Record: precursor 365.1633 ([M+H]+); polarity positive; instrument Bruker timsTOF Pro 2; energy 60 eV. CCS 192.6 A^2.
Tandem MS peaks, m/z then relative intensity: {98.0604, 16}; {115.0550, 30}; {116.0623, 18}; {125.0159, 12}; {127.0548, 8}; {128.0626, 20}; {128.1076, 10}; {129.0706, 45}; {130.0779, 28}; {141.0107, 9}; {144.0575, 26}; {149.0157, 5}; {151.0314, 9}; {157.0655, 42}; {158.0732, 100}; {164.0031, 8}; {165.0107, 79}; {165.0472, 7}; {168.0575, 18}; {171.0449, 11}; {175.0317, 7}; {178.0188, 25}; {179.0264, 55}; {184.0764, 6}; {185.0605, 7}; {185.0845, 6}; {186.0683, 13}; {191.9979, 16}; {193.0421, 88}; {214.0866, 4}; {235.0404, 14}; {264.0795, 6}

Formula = C19H25ClN2O3
Smiles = CC1COCCN1CCNC(=O)C1CC12CCOc1ccc(Cl)cc12
